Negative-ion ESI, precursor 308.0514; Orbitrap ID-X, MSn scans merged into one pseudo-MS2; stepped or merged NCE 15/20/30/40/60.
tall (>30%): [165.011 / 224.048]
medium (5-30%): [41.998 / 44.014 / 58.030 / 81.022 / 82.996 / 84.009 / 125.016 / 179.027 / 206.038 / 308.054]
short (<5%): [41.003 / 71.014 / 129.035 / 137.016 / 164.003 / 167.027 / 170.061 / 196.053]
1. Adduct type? [M-H]-
2. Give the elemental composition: C15H16ClNO2S
3. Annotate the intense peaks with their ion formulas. 224.048 C11H11ClNO2-, 206.038 C11H9ClNO-, 165.011 C9H6ClO-
4. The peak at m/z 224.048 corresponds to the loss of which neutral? C4H4S
5. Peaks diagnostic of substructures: 41.998 = cyanate
6. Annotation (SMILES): c1(C(O)CNC(=O)CCc2cccc(Cl)c2)cccs1
